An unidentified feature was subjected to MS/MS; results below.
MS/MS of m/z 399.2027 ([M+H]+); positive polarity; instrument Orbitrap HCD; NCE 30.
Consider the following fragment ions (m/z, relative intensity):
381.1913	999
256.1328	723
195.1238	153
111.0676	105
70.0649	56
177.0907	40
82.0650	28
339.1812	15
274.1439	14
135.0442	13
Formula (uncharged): C21H26N4O4. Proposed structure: CC(=O)Nc1cnn(C2CCN(C(=O)COc3cccc4c3OC(C)(C)C4)C2)c1.
